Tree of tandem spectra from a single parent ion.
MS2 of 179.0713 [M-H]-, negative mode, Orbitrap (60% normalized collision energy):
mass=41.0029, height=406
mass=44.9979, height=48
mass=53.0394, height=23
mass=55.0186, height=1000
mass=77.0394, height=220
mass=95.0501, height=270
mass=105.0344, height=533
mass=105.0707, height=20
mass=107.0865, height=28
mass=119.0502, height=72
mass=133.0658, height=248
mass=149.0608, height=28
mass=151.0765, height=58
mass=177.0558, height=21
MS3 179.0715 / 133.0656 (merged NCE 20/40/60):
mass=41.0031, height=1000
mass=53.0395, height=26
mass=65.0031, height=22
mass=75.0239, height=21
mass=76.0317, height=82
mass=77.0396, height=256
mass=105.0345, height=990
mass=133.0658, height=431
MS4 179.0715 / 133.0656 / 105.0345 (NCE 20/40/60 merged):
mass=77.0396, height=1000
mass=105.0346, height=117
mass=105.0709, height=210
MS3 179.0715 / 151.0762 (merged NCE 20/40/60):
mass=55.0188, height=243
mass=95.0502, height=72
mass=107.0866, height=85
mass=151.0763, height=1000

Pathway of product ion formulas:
C10H11O3-, minus CH2O2 gives C9H9O-, minus C2H4 gives C7H5O-
C10H11O3-, minus CO gives C9H11O2-
formula	C10H12O3
smiles	CCc1cc(O)c(C)c(O)c1C=O
